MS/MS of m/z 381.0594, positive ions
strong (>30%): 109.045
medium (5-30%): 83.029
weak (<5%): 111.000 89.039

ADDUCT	[M+H]+
FORMULA	C16H14ClFN4O2S
SMILES	Cc1c(NS(=O)(=O)c2ccccc2Cl)nnn1Cc1ccccc1F
INSTRUMENT	Bruker timsTOF Pro 2
COLLISION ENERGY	60 eV
CCS	180.1
